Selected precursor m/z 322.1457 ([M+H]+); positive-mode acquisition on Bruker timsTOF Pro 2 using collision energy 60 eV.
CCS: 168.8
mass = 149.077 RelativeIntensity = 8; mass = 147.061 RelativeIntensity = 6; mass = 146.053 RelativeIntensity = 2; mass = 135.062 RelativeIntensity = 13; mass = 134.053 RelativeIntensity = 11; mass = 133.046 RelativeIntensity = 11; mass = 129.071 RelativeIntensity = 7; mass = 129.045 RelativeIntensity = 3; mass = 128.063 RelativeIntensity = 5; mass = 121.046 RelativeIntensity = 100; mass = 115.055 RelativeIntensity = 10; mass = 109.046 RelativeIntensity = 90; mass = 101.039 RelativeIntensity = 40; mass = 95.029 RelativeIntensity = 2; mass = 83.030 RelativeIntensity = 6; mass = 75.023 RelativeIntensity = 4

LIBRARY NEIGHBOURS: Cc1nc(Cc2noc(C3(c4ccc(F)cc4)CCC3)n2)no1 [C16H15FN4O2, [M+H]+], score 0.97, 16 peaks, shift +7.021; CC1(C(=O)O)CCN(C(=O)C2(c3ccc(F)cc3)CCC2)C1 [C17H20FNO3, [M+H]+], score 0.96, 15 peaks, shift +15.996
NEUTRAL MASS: 321.1376
CANDIDATE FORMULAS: C17H20FNO4 (+2.5 ppm), C15H22F3NOS (+3.1 ppm), C15H20ClN5O (+8.7 ppm); 34 CHNOPSFCl formulas within 10 ppm
FORMULA: C17H20FNO4
PRECURSOR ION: C17H21FNO4+
SMILES: O=C(O)CC1CN(C(=O)C2(c3ccc(F)cc3)CCC2)CCO1
